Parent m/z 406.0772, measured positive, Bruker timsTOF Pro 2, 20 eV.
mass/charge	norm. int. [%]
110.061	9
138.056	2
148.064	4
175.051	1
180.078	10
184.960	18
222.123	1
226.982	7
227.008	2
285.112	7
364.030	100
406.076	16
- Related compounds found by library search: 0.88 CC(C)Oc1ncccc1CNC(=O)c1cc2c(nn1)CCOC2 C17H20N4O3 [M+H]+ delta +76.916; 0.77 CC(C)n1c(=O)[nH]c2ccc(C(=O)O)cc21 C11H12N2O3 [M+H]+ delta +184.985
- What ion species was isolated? [M+H]+
- Empirical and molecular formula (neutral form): C18H20BrN3O3
- What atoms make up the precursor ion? C18H21BrN3O3+
- Total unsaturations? 10
- Groups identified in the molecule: benzene ring; aryl bromide
- What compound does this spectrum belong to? 3-{[3-bromo-4-(propan-2-yloxy)phenyl]methyl}-5-[(3,5-dimethyl-1,2-oxazol-4-yl)methyl]-1,2,4-oxadiazole
- Candidate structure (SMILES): n1oc(Cc2c(C)noc2C)nc1Cc1ccc(OC(C)C)c(Br)c1
